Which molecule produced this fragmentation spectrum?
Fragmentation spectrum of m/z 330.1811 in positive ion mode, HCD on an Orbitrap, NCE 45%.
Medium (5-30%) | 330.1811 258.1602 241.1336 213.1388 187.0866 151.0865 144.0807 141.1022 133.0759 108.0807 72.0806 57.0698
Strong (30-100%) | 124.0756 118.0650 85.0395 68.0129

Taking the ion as [M+H]+, the neutral mass is 330.1811 - 1.0073 = 329.1738 Da.
We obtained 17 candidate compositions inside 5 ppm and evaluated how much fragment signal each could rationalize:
C18H23N3O3 -0.4 ppm, 100%
C12H24N7O2P +2.8 ppm, 96%
C11H20FN9O2 +4.3 ppm, 96%
C18H23N3O3 explains the most fragment signal, so it is taken as the formula (-0.4 ppm, 9 rings plus double bonds).
Fragment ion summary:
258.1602 C15H20N3O+, loss of C3H4O2
241.1336 C15H17N2O+, loss of C3H7NO2
187.0866 C11H11N2O+, loss of C7H13NO2
151.0865 C8H11N2O+, loss of C10H13NO2
72.0806 C4H10N+, loss of C14H14N2O3
57.0698 C4H9+, loss of C14H15N3O3; butyl cation
Fragmentation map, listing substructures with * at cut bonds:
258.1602 *c1nn(-c2ccccc2C)c(=O)cc1NCCCC
187.0866 *c1cc(=O)n(-c2ccccc2C)nc1*
72.0806 *NCCCC
57.0698 *CCCC
Compound: CCCCNc1cc(=O)n(-c2ccccc2C)nc1C(=O)OCC; Formula: C18H23N3O3
